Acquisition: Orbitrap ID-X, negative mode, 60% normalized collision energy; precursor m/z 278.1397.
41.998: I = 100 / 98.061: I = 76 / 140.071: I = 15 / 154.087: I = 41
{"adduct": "[M-H]-", "neutral_mass": "279.1471", "formula": "C15H21NO4", "smiles": "O=C(NC1CC=CCC1C(=O)O)C1CCC2CC1CO2"}
